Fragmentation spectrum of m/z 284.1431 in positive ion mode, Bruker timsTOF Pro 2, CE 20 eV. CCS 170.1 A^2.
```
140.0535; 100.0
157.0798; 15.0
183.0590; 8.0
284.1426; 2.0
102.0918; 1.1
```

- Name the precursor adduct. [M+H]+
- If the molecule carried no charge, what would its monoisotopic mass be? 283.1354
- Molecular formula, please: C13H21N3O2S
- Assign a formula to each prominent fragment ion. 183.0590 C8H11N2OS+, 157.0798 C7H13N2S+, 140.0535 C7H10NS+
- SMILES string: CCc1nc(C(C)NC(=O)NC2CCOCC2)cs1
